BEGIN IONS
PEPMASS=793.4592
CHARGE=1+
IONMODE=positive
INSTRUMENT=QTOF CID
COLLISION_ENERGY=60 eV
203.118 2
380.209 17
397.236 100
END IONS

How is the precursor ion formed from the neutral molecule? [2M+H]+. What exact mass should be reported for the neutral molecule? 396.2274. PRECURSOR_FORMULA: C42H57N12O4+. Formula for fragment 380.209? C21H26N5O2+. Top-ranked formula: C21H28N6O2. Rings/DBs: 11. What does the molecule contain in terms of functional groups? amide, pyridine, piperidine, pyrazole. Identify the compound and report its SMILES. CC1CCCN(c2cc(C(=O)N3CCCC(c4cc(C(N)=O)[nH]n4)C3)ccn2)C1.
